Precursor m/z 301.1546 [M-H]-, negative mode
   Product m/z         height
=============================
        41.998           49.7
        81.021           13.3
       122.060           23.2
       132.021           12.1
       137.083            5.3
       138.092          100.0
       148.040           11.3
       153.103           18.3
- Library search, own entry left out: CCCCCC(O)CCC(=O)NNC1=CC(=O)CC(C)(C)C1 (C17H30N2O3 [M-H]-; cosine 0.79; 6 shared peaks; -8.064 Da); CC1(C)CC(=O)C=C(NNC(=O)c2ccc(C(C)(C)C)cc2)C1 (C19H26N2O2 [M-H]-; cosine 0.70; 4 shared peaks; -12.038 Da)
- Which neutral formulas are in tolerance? C12H22F4N2O2 (+0.4 ppm), C14H26ClF3O (-1.8 ppm), C17H22N2O3 (-3.9 ppm), C8H24FN6O3P (-4.2 ppm); 12 CHNOPSFCl formulas within 5 ppm
- Neutral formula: C17H22N2O3
- Informative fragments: 41.998 = cyanate
- Structural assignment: COc1ccc(CC(=O)NNC2=CC(=O)CC(C)(C)C2)cc1
- Instrument: Orbitrap ID-X
- CE: NCE 60%
